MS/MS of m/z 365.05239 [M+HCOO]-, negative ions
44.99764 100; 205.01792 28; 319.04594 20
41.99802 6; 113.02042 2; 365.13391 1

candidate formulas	C14H10F2N4OS (-0.5 ppm), C8H18ClFN4O2S2 (-0.6 ppm), C15H12O8 (+3.0 ppm), C11H16F4O2S2 (+4.4 ppm), C15H11F2N2O2P (+4.9 ppm); 47 CHNOPSFCl formulas within 5 ppm
formula	C14H10F2N4OS
fragments	319.04594 C14H9F2N4OS-, 41.99802 CNO-
smiles	O=C(NCc1cn(-c2ccsc2)nn1)c1c(F)cccc1F
instrument	Orbitrap ID-X
collision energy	NCE 15%
